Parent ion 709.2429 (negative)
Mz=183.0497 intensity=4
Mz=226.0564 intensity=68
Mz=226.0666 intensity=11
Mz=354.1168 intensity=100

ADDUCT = [2M-H]-
NEUTRAL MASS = 355.1242
FORMULA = C20H21NO3S
RDBE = 11
SMILES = CC(C)S(=O)(=O)c1ccc(C(=O)NC2C3Cc4ccccc4C32)cc1
INSTRUMENT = Bruker timsTOF Pro 2
COLLISION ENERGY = stepped 20/40/60 eV
CCS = 266.7
